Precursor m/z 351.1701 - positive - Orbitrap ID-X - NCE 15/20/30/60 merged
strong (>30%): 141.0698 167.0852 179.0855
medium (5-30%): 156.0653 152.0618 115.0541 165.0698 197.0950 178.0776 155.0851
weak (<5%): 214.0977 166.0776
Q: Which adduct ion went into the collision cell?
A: [M+H]+
Q: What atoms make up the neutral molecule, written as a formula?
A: C21H22N2O3
Q: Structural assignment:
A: CC(C)c1cc(C(=O)N2CC(OCc3cccc4ccccc34)C2)no1
